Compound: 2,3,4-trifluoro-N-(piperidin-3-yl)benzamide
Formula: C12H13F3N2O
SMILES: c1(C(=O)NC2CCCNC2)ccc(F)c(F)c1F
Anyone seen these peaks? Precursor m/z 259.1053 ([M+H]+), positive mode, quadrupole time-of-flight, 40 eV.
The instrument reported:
>30%	84.0814 [C5H10N+], 159.0065 [C7H2F3O+]
5-30%	131.0109 [C6H2F3+], 242.0796 [C12H11F3NO+]
<5%	82.0659 [C5H8N+]
CCS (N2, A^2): 153.8
